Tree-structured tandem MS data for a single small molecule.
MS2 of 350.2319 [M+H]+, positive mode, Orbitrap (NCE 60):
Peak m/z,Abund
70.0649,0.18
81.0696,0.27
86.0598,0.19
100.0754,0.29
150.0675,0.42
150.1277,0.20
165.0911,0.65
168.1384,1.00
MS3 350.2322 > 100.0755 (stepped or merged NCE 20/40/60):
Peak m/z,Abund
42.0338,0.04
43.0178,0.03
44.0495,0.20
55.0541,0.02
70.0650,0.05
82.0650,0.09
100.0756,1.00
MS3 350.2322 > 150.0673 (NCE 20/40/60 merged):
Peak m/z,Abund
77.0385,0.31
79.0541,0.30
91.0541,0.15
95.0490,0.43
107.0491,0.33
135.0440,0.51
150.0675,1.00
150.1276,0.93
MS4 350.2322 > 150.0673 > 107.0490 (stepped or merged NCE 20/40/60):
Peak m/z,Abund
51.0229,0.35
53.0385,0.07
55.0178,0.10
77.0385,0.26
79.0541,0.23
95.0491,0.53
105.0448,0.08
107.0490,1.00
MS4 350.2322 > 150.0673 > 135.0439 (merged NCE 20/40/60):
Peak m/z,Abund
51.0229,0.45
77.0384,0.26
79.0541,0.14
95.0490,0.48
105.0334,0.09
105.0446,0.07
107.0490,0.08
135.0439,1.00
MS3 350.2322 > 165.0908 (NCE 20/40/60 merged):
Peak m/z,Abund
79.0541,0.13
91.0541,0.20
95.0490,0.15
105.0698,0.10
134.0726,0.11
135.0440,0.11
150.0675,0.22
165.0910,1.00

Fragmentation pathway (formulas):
C20H32NO4+ -(C15H22O3)-> C5H10NO+
C20H32NO4+ -(C11H22NO2)-> C9H10O2+ -(C2H3O)-> C7H7O+
C20H32NO4+ -(C11H22NO2)-> C9H10O2+ -(CH3)-> C8H7O2+
C20H32NO4+ -(C10H19NO2)-> C10H13O2+
FORMULA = C20H31NO4
CLASS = Phenols / Tyrosols and derivatives
NAME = Vernakalant
SMILES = COc1ccc(CCOC2CCCCC2N2CCC(O)C2)cc1OC
